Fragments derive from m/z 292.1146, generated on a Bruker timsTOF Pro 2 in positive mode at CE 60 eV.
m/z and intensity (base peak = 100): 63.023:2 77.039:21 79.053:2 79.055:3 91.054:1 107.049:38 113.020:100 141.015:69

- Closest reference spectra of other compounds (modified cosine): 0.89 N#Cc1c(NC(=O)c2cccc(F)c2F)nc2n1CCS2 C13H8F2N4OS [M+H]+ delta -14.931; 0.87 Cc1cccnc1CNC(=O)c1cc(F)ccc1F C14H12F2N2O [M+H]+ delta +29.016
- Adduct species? [M+H]+
- Determine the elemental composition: C16H15F2NO2
- Determine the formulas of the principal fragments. 141.015 C7H3F2O+, 113.020 C6H3F2+, 107.049 C7H7O+, 77.039 C6H5+
- What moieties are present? amide, phenol, benzene ring, aryl fluoride
- Enter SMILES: O=C(NCCCc1ccc(O)cc1)c1ccc(F)cc1F
